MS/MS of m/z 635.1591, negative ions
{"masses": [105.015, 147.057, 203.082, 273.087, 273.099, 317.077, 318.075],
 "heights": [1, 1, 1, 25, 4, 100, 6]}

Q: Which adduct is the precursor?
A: [2M-H]-
Q: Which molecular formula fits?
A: C13H13F3N2O4
Q: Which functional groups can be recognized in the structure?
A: carboxylic acid; amide; pyridine; morpholine; trifluoromethyl
Q: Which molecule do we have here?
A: rac-5-[(2R,3R)-3-methyl-2-(trifluoromethyl)morpholine-4-carbonyl]pyridine-2-carboxylic acid
Q: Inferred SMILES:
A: CC1C(C(F)(F)F)OCCN1C(=O)c1ccc(C(=O)O)nc1
Q: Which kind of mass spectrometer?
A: Bruker timsTOF Pro 2
Q: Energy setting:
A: 20/40/60 eV combined
Q: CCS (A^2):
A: 228.9
